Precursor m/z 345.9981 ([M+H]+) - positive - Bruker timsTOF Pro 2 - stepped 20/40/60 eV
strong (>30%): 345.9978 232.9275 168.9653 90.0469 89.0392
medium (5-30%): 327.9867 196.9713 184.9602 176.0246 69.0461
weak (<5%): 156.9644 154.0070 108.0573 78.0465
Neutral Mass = 344.9895
Formula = C10H12BrN5O2S
Fragments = 232.9275 C7H6BrO2S+; 176.0246 C3H6N5O2S+; 168.9653 C7H6Br+; 90.0469 C7H6+; 89.0392 C7H5+
Smiles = Cc1ccc(S(=O)(=O)NCc2nnn(C)n2)c(Br)c1
